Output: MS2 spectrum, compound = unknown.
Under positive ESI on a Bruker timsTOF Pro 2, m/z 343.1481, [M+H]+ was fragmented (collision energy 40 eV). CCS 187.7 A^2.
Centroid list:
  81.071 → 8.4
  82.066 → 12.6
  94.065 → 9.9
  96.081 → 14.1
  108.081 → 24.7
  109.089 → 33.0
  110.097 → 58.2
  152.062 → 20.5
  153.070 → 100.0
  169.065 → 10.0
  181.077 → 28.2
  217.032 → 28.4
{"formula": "C19H22N2O2S", "smiles": "O=S(=O)(NC1CC12CCNCC2)c1ccc(-c2ccccc2)cc1"}
